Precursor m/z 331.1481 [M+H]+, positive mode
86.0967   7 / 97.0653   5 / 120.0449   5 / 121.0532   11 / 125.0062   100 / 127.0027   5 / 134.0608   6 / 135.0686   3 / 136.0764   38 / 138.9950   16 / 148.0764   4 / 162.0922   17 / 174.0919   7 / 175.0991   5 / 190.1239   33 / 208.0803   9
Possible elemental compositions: C9H24FN6O2PS (+1.6 ppm), C18H22N2O2S (+1.9 ppm), C15H20F6O (-3.1 ppm), C10H18F4N6O2 (-5.8 ppm); 59 CHNOPSFCl formulas within 10 ppm
Predicted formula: C18H22N2O2S
Candidate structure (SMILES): COc1ccccc1N1CCC(NC(=O)c2ccc(C)s2)CC1
Substance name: N-[1-(2-methoxyphenyl)piperidin-4-yl]-5-methylthiophene-2-carboxamide
MS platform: Bruker timsTOF Pro 2
Which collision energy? 40 eV
Collision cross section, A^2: 178.0
